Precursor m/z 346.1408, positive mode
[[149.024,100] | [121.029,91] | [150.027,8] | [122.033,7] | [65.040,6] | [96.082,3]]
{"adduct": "[M+H]+", "neutral_mass": "345.1325", "formula": "C17H19N3O5", "fragments": "149.024 C8H5O3+; 121.029 C7H5O2+; 65.040 C5H5+", "rdbe": "10", "name": "1-(1,3-dioxaindane-5-carbonyl)-3-[(3-methyl-1,2,4-oxadiazol-5-yl)methyl]piperidin-3-ol", "smiles": "o1nc(C)nc1CC1(O)CCCN(C(=O)c2ccc3c(c2)OCO3)C1", "instrument": "Bruker timsTOF Pro 2", "collision_energy": "60 eV", "ccs": "179.9"}
